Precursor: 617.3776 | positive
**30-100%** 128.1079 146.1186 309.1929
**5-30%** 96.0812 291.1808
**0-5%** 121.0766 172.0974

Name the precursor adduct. [2M+H]+. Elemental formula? C15H24N4O3. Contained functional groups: alcohol; methoxy; urea; piperidine; pyrazole. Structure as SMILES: C1(O)(COC)CCN(C(=O)NC2CCc3cn[nH]c3C2)CC1. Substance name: 4-hydroxy-4-(methoxymethyl)-N-(4,5,6,7-tetrahydro-1H-indazol-6-yl)piperidine-1-carboxamide. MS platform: Bruker timsTOF Pro 2. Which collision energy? 40 eV. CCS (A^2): 238.8.
